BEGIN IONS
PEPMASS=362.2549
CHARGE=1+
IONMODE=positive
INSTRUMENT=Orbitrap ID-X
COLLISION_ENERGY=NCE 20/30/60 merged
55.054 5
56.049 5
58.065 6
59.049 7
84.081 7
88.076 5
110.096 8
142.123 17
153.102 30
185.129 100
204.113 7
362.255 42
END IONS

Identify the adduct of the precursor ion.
[M+H]+
State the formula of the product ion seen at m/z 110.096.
C7H12N+
Seeing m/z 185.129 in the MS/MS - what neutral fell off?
C10H15N3
Q: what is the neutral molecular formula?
C19H31N5O2
Degrees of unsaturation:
7
What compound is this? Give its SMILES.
C1CN(CCOC)CCC1NC(=O)N1CCc2cnc(C(C)C)nc2C1
